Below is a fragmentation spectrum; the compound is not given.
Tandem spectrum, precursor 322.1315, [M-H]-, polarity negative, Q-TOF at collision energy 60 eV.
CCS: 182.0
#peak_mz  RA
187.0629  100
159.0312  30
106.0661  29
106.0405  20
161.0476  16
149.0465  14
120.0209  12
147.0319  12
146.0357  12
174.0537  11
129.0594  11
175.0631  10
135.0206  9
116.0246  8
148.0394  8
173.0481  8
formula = C17H17N5O2
smiles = Cc1ccc(N2CCC(Nc3ncnc4onc(C)c34)C2=O)cc1
